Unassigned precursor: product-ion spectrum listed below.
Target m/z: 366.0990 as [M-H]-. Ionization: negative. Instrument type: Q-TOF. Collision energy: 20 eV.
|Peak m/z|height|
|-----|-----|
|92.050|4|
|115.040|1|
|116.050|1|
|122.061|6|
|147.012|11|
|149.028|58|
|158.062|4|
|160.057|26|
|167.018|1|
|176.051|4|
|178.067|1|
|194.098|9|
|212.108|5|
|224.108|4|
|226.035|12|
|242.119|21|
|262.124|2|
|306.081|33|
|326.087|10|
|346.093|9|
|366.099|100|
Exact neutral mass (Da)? 367.1065
Major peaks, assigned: 346.093 C15H18F2NO4S-, 326.087 C15H17FNO4S-, 306.081 C15H16NO4S-, 149.028 C5H9O3S-, 147.012 C5H7O3S-
Calculated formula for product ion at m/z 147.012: C5H7O3S-
Molecular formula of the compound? C15H20F3NO4S
Compute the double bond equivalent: 5
Library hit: N-{[4-methyl-2-(2,2,2-trifluoroethoxy)phenyl]methyl}-1-(oxolan-3-yl)methanesulfonamide
Deduced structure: Cc1ccc(CNS(=O)(=O)CC2CCOC2)c(OCC(F)(F)F)c1
